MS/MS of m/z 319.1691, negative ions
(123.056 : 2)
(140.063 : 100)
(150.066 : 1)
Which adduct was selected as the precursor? [M-H]-
Formulas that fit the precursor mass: C7H23ClF2N10 (0.0 ppm), C15H21FN6O (+0.9 ppm), C9H23F3N6O3 (-6.2 ppm), C10H24N8O2S (+6.5 ppm), C17H30ClFS (+7.2 ppm); 27 CHNOPSFCl formulas within 10 ppm
Formula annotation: C15H21FN6O
Main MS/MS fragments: 140.063 C6H7FN3-
Elucidated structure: Cc1nc(C)c(F)c(NCC2CC(c3nncn3C)CC2O)n1
Instrument: Bruker timsTOF Pro 2
Energy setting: 40 eV
Collision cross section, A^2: 174.0
